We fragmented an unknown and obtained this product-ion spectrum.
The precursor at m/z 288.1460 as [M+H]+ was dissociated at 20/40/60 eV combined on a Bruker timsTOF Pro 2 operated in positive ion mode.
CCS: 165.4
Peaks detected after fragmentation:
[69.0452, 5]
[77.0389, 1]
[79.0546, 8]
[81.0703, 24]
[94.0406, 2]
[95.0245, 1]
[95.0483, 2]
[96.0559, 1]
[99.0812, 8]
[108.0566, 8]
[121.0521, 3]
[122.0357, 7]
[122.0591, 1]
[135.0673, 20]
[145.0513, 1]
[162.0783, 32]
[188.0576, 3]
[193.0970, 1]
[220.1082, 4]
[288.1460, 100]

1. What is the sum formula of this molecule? C14H17N5O2
2. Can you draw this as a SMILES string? CCC1CCC(C(=O)Nc2cncnc2-n2cccn2)O1
